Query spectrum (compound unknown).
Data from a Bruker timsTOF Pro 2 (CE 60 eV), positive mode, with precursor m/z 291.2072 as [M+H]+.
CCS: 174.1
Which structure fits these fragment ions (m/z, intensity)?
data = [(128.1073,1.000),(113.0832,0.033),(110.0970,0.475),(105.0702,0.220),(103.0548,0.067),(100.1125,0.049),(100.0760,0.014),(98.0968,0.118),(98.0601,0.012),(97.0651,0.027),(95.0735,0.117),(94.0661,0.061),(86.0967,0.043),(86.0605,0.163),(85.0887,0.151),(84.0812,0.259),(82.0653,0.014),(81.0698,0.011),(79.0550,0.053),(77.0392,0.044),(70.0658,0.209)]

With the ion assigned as [M+H]+, the free molecule has mass 291.2072 - 1.0073 = 290.1999.
8 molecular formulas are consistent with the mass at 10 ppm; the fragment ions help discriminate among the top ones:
C10H26N8S -0.7 ppm, 51%
C17H26N2O2 +1.7 ppm, 100%
C14H27FN2O3 -2.2 ppm, 86%
C10H23FN8O +7.0 ppm, 89%
C14H30N2O2S -9.9 ppm, 86%
Consensus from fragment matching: C17H26N2O2 (+1.7 ppm error, RDBE 6).
Working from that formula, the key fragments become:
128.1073 C7H14NO+, loss of C10H13NO
110.0970 C7H12N+, loss of C10H15NO2
105.0702 C8H9+, loss of C9H18N2O2
98.0968 C6H12N+, loss of C11H15NO2
95.0735 C6H9N+, loss of C11H18NO2
86.0605 C4H8NO+, loss of C13H19NO
85.0887 C5H11N+, loss of C12H16NO2
84.0812 C5H10N+, loss of C12H17NO2
70.0658 C4H8N+, loss of C13H19NO2
Suggested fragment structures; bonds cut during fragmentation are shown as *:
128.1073 *CN1CC(C)OC(C)C1
105.0702 *C(C)c1ccccc1
86.0605 *CC(=O)NC(*)C
Our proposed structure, CC1CN(CCC(=O)NC(C)c2ccccc2)CC(C)O1, matches the formula C17H26N2O2.
